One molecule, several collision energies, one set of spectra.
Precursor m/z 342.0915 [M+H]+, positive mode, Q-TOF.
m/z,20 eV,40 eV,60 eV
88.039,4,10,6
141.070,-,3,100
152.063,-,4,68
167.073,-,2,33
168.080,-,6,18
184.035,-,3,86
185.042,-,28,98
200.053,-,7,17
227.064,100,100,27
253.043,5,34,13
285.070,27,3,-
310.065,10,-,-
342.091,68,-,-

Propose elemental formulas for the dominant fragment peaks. 310.065 C16H12N3O2S+; 253.043 C14H9N2OS+; 227.064 C13H11N2S+; 88.039 C3H6NO2+
Empirical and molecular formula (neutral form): C17H15N3O3S
Write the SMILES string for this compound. COC(=O)NCC(=O)Nc1nc(-c2ccc3ccccc3c2)cs1
